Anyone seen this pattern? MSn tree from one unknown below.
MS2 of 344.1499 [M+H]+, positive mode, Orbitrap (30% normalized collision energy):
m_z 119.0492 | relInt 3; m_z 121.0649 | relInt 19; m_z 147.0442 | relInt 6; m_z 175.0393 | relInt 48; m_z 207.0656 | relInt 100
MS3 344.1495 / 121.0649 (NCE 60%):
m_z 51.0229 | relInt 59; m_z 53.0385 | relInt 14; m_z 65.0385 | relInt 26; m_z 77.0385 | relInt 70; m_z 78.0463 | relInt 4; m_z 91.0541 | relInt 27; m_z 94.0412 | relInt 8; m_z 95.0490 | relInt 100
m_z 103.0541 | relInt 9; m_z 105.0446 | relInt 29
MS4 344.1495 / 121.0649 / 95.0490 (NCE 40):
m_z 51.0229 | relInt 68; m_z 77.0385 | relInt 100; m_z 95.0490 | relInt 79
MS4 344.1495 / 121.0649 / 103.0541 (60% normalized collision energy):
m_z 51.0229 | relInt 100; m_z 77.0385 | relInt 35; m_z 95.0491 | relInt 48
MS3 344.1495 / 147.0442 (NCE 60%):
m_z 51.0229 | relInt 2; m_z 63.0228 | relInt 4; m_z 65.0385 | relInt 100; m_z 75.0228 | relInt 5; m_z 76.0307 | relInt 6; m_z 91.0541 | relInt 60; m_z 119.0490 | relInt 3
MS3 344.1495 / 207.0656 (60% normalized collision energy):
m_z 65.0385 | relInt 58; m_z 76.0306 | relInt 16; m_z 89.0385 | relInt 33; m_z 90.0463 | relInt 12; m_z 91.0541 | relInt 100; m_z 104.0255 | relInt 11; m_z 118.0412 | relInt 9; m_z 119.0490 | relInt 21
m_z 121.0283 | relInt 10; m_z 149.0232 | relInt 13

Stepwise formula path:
C19H22NO5+, minus C11H13NO4 gives C8H9O+, minus C2H2 gives C6H7O+
C19H22NO5+, minus C11H13NO4 gives C8H9O+, minus H2O gives C8H7+
C19H22NO5+, minus C10H15NO3 gives C9H7O2+
C19H22NO5+, minus C8H11NO gives C11H11O4+
- Elemental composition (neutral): C19H21NO5
- Annotated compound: N-Trans-Sinapoyltyramine
- In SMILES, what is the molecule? COc1cc(C=CC(=O)NCCc2ccc(O)cc2)cc(OC)c1O
